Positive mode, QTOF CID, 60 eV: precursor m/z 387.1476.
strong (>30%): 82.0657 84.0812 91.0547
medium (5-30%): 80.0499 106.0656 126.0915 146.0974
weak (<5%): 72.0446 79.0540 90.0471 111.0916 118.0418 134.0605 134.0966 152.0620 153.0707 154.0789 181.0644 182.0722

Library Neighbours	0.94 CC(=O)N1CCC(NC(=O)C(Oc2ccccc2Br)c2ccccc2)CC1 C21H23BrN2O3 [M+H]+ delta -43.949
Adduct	[M+H]+
Candidate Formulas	C21H23ClN2O3 (+1.6 ppm), C12H27N4O6PS (+3.7 ppm), C15H28Cl2N2O5 (+7.2 ppm); 123 CHNOPSFCl formulas within 10 ppm
Formula	C21H23ClN2O3
Smiles	CC(=O)N1CCC(NC(=O)C(Oc2ccc(Cl)cc2)c2ccccc2)CC1
Name	N-(1-acetylpiperidin-4-yl)-2-(4-chlorophenoxy)-2-phenylacetamide
